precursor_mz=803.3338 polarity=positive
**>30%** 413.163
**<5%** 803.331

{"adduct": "[2M+Na]+", "formula": "C19H26N4O3S", "instrument": "Bruker timsTOF Pro 2", "collision_energy": "20 eV", "ccs": "289.2"}
